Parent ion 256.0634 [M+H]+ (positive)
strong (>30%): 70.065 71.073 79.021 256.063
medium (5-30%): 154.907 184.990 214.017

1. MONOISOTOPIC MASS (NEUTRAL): 255.0565
2. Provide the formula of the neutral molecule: C11H13NO4S
3. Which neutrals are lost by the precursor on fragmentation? C4H9N (pyrrolidine) to 184.990
4. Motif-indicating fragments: 70.065 = pyrrolinium (proline/pyrrolidine immonium)
5. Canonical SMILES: c1(C(=O)O)cccc(S(=O)(=O)N2CCCC2)c1
6. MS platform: Orbitrap ID-X
7. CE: NCE 20%
